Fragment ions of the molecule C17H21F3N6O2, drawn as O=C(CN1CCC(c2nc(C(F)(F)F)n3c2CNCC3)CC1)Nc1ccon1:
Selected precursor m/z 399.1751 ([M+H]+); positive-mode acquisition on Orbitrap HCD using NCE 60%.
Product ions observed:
42.034[9] 56.050[4] 70.065[100] 94.065[6] 96.081[4] 201.064[11] 244.106[26] 287.148[7]
